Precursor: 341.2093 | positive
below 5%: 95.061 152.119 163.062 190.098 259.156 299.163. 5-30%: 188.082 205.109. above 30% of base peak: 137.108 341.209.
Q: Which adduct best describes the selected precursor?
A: [M+H]+
Q: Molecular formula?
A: C18H24N6O
Q: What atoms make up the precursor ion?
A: C18H25N6O+
Q: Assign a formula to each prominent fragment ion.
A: 205.109 C10H13N4O+; 188.082 C10H10N3O+; 163.062 C7H7N4O+; 152.119 C8H14N3+; 137.108 C8H13N2+
Q: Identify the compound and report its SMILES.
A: CC(C)C(NC(=O)c1cnc2c(cnn2C(C)C)c1)c1cnn(C)c1
Q: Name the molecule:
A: N-[2-methyl-1-(1-methyl-1H-pyrazol-4-yl)propyl]-1-(propan-2-yl)-1H-pyrazolo[3,4-b]pyridine-5-carboxamide
Q: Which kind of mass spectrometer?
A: Bruker timsTOF Pro 2
Q: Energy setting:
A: 20 eV
Q: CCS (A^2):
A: 199.1
